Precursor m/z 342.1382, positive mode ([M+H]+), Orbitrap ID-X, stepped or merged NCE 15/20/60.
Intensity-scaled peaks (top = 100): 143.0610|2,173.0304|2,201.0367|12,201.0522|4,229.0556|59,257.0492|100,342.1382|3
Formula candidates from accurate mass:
C17H19N5OS (-0.3 ppm), C9H23N7O3S2 (+1.6 ppm), C11H22Cl2FN7 (+3.4 ppm), C16H23NO5S (+3.6 ppm), C12H23NO10 (-3.7 ppm); 26 CHNOPSFCl formulas within 5 ppm
Formula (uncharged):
C17H19N5OS
Composition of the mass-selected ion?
C17H20N5OS+
Propose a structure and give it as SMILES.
c12nc(SCC(=O)N3CCCCC3)nnc1c1ccccc1n2C
